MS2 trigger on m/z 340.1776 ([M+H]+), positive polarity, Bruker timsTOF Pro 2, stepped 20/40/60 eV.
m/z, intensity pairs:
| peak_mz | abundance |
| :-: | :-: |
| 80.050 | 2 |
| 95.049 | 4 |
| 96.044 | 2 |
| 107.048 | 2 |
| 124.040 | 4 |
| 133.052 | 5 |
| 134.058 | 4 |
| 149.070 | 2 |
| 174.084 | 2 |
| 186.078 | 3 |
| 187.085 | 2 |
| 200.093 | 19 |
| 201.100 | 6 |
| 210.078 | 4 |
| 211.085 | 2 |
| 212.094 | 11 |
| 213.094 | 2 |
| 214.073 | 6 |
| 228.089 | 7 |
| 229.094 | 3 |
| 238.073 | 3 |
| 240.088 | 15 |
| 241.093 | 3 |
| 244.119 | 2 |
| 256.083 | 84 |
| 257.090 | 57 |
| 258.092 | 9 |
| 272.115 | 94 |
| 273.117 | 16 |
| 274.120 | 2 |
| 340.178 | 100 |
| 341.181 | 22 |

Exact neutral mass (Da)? 339.1695
Formula, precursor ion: C18H22N5O2+
Key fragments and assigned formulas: 272.115 C13H14N5O2+, 257.090 C12H11N5O2+, 256.083 C12H10N5O2+
Write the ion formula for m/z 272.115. C13H14N5O2+
Q: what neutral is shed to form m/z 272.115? C5H8
What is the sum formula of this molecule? C18H21N5O2
double_bond_equivalents: 11
Does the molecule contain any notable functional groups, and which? methoxy; aniline nitrogen; benzene ring; imidazole; pyrimidine
Annotated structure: COc1ccc(Nc2ncnc3c2ncn3C)cc1OC1CCCC1
